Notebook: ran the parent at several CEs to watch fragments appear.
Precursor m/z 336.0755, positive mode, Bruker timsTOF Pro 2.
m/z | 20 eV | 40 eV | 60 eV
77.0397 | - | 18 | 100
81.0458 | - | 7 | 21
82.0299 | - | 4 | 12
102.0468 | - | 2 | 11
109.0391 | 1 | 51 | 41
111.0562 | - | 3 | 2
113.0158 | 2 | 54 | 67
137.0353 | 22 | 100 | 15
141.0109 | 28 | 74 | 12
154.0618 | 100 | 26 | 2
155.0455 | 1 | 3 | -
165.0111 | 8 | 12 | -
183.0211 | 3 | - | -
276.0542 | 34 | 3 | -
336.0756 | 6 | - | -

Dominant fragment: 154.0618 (C6H8N3O2+) at low energy, 77.0397 (C6H5+) at high energy.
{"adduct": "[M+H]+", "fragments": "276.0542 C13H11ClN3O2+, 165.0111 C9H6ClO+, 154.0618 C6H8N3O2+, 137.0353 C6H5N2O2+, 113.0158 C6H6Cl+, 109.0391 C5H5N2O+, 102.0468 C8H6+, 82.0299 C4H4NO+", "formula": "C15H14ClN3O4", "smiles": "c1cc(C(=O)NC(CC(=O)O)c2cccc(Cl)c2)nnc1OC"}
